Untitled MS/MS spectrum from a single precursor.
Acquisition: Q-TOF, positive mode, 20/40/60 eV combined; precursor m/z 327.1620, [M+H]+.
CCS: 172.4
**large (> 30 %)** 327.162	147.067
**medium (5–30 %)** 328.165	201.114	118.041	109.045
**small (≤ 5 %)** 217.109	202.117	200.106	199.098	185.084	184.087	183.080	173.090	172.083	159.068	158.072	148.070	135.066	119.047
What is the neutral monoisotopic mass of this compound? 326.1543. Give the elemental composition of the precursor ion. C18H20FN4O+. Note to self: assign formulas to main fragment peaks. 199.098 C11H11N4+; 184.087 C11H10N3+; 135.066 C6H7N4+; 118.041 C6H4N3+; 109.045 C7H6F+. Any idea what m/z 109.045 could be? C7H6F+. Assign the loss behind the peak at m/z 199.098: C7H9FO. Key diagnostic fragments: 109.045 = fluorobenzyl. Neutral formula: C18H19FN4O. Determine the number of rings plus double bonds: 11. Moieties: alcohol, benzene ring, pyrrolidine, pyrimidine, aryl fluoride. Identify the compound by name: {3-[(4-fluorophenyl)methyl]-1-{7H-pyrrolo[2,3-d]pyrimidin-4-yl}pyrrolidin-3-yl}methanol. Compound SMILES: OCC1(Cc2ccc(F)cc2)CCN(c2ncnc3[nH]ccc23)C1.
